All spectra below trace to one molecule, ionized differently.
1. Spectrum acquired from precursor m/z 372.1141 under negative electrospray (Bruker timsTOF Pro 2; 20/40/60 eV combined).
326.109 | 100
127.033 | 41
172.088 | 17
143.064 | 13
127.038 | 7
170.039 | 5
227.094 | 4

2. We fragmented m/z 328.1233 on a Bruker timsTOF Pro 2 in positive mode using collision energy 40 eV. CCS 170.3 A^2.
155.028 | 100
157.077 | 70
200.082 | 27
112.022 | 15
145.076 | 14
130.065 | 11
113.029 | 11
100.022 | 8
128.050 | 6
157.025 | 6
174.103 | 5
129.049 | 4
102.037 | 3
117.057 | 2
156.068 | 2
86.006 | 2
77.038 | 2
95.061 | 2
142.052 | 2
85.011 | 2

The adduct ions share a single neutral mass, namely 327.1159 from 372.1141 as [M+HCOO]-; 327.1160 from 328.1233 as [M+H]+.
Neutral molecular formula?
C16H17N5OS
Major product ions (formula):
from the [M+HCOO]- precursor, 326.109 C16H16N5OS-, 227.094 C12H11N4O-, 172.088 C10H10N3-, 170.039 C6H8N3OS-, 127.033 C5H7N2S-
Structure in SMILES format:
Cc1ncsc1CNC(=O)NCc1cnn(-c2ccccc2)c1
